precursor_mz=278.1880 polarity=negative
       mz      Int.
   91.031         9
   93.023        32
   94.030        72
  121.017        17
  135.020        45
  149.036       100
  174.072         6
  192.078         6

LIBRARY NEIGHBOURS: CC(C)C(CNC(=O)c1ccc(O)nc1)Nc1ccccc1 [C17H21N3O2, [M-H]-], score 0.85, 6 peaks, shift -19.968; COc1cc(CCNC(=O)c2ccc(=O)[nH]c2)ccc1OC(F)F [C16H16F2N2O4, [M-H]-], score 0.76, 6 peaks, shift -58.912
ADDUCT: [M-H]-
CANDIDATE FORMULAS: C8H25N9S (-0.3 ppm), C12H26FN3O3 (-1.9 ppm), C15H25N3O2 (+2.1 ppm); 8 CHNOPSFCl formulas within 10 ppm
FORMULA: C15H25N3O2
FRAGMENTS: 192.078 C9H10N3O2-; 149.036 C7H5N2O2-; 135.020 C6H3N2O2-; 121.017 C6H3NO2-; 94.030 C5H4NO-; 93.023 C5H3NO-; 91.031 C5H3N2-
RDBE: 5
SMILES: CCC(CC)C(CNC(=O)c1ccc(O)nc1)N(C)C
INSTRUMENT: Bruker timsTOF Pro 2
COLLISION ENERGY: 60 eV
CCS: 181.5
